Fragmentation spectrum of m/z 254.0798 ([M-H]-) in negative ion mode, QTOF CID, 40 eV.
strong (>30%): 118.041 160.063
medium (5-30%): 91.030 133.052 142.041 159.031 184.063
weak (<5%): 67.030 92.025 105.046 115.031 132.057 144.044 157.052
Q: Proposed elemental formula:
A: C11H9N7O
Q: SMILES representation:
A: O=C(Nc1ccc(-n2cncn2)cn1)c1cc[nH]n1
